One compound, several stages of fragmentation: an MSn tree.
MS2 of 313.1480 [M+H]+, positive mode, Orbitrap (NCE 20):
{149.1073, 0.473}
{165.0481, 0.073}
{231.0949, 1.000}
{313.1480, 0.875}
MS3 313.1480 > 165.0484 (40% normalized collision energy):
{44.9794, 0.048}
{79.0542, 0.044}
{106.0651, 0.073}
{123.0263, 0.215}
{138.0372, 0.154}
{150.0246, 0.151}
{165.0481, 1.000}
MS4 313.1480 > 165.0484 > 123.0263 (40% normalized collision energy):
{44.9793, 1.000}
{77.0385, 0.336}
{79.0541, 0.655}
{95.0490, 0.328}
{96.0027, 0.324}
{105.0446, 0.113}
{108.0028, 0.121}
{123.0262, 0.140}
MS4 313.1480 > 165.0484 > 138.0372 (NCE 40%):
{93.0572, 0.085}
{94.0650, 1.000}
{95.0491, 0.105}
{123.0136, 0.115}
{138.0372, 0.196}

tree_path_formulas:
C17H21N4S+ -(C9H12N2)-> C8H9N2S+ -(CH2N2)-> C7H7S+
C17H21N4S+ -(C9H12N2)-> C8H9N2S+ -(CHN)-> C7H8NS+
Which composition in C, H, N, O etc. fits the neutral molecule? C17H20N4S. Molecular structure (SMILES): Cc1cccc2sc(N3CCCCC3c3cnn(C)c3)nc12.
